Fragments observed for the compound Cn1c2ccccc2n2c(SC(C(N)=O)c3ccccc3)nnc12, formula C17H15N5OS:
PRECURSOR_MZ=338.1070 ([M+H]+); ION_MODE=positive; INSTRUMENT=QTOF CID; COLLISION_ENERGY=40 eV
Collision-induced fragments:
strong (>30%): 106.0662 146.0722 204.0472
medium (5-30%): 79.0554 119.0614 134.0607 175.0335 234.1035 293.0862
weak (<5%): 77.0398 121.0113 129.0459 131.0611 158.0719 189.0357 190.0435
CCS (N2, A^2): 173.4
